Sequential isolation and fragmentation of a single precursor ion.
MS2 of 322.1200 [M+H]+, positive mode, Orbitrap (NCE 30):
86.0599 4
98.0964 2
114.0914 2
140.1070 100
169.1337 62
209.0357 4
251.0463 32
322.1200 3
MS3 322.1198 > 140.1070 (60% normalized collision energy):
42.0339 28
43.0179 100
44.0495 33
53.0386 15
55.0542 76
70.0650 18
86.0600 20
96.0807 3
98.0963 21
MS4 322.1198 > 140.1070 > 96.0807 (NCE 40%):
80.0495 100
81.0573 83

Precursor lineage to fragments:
C13H19F3N3OS+ -(C5H5F3N2S)-> C8H14NO+ -(C2H4O)-> C6H10N+
Question: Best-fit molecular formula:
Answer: C13H18F3N3OS
Question: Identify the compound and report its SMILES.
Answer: CC(=O)N1CCN(Cc2ncc(C(F)(F)F)s2)C(C)(C)C1
